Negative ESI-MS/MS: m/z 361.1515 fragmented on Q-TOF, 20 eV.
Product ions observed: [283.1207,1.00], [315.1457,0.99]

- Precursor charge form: [M+HCOO]-
- Based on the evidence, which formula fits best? C16H20N4O3
- Which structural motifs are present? amide; methoxy; pyrrolidine; furan; pyrimidine
- Proposed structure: COC1CC(CNC(=O)c2cocc2C)N(c2ccncn2)C1
